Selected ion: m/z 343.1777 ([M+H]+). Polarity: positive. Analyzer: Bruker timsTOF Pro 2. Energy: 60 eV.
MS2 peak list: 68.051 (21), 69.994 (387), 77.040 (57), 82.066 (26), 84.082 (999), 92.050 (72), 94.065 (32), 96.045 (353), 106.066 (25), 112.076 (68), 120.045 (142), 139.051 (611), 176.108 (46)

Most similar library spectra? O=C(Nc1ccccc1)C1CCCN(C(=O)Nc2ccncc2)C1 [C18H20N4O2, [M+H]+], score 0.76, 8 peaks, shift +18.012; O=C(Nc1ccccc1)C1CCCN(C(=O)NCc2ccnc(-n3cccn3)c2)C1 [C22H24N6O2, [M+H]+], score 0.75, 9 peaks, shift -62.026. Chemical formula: C18H22N4O3. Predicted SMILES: C(=O)(Nc1nc(C)c(C)o1)N1CCCC(C(=O)Nc2ccccc2)C1.
